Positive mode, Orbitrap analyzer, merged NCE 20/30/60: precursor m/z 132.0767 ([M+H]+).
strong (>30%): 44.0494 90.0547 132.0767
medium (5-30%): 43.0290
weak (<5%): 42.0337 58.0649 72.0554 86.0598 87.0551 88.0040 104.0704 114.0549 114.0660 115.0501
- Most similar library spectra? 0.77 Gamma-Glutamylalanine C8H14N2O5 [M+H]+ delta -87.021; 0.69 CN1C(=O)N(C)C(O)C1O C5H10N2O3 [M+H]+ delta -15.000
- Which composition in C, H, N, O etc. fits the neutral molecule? C4H9N3O2
- Formula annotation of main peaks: 90.0547 C3H8NO2+, 87.0551 C3H7N2O+, 44.0494 C2H6N+, 43.0290 CH3N2+
- Compound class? Amino acids, peptides, and analogues
- Molecule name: creatine
- SMILES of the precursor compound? CN(CC(=O)O)C(=N)N
- What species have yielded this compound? Homo sapiens, Mus musculus
